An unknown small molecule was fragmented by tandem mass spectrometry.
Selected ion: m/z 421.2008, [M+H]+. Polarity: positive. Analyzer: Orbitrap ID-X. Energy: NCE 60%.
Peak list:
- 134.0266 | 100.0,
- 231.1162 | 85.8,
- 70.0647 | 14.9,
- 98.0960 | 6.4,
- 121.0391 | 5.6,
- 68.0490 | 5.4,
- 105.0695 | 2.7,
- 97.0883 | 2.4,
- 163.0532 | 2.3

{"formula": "C19H28N6O3S", "smiles": "Cc1cc(C)n(-c2cc(OCC3CCN(S(=O)(=O)N4CCCC4)CC3)ncn2)n1"}
